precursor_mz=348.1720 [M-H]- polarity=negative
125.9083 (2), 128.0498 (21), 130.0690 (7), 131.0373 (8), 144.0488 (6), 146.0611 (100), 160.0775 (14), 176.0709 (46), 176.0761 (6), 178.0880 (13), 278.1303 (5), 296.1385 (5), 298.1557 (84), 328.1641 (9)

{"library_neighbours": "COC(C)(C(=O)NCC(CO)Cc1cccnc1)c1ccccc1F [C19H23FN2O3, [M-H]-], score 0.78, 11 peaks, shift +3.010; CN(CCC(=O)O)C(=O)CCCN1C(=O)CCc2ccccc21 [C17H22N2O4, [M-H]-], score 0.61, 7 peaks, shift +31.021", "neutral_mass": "349.1802", "candidate_formulas": "C13H24F5N3O2 (+1.2 ppm), C18H24FN3O3 (-2.6 ppm), C14H28FN5S2 (+6.5 ppm), C15H28ClN3O4 (+7.0 ppm), C14H28N3O5P (+7.5 ppm); 39 CHNOPSFCl formulas within 10 ppm", "formula": "C18H24FN3O3", "precursor_ion": "C18H23FN3O3-", "fragments": "328.1641 C18H22N3O3-; 298.1557 C17H20N3O2-; 176.0709 C10H10NO2-; 146.0611 C9H8NO-; 128.0498 C9H6N-", "neutral_losses": "FH (hydrogen fluoride) to 328.1641", "rdbe": "8", "smiles": "COC(C)(C(=O)NCC(CO)Cc1cnn(C)c1)c1ccccc1F", "instrument": "Bruker timsTOF Pro 2", "collision_energy": "20 eV", "ccs": "193.6"}
